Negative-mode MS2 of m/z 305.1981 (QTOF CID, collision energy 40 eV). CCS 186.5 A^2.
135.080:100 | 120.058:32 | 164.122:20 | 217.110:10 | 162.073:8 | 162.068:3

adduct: [M-H]-
candidate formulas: C16H26N4O2 (-0.7 ppm), C12H22N10 (+8.1 ppm), C16H31FO2S (+8.2 ppm); 12 CHNOPSFCl formulas within 10 ppm
formula: C16H26N4O2
fragments: 217.110 C11H13N4O-; 120.058 C6H6N3-
smiles: CCN(CC)c1ccc(NC(=O)N2CC(C)OC(C)C2)cn1
